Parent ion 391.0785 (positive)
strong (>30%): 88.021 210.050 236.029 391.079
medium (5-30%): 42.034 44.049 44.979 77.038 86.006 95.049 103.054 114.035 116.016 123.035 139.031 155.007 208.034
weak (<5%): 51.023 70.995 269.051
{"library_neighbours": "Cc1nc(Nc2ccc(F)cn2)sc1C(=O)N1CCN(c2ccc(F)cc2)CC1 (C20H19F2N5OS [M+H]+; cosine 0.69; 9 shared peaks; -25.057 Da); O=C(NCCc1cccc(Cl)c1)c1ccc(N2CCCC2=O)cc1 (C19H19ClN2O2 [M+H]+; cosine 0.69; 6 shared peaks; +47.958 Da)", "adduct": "[M+H]+", "formula": "C18H16ClFN4OS", "precursor_ion": "C18H17ClFN4OS+", "fragments": "236.029 C10H7FN3OS+; 210.050 C9H9FN3S+; 208.034 C9H7FN3S+", "smiles": "Cc1nc(Nc2ccc(F)cn2)sc1C(=O)NCCc1ccc(Cl)cc1", "instrument": "Orbitrap ID-X, MSn scans merged into one pseudo-MS2", "collision_energy": "merged NCE 20/40/45/60"}
